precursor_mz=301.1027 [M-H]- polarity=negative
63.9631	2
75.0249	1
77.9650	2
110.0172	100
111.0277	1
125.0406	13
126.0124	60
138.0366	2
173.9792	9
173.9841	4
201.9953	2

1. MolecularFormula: C13H19FN2O3S
2. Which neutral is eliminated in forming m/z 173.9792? C7H15N2
3. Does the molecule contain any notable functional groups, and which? methoxy; secondary amine; sulfonamide; benzene ring; piperidine; aryl fluoride
4. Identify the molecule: 3-fluoro-4-methoxy-N-[(piperidin-2-yl)methyl]benzene-1-sulfonamide
5. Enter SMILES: N(CC1CCCCN1)S(=O)(=O)c1ccc(OC)c(F)c1
6. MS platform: Bruker timsTOF Pro 2
7. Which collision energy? 60 eV
8. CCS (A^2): 172.0
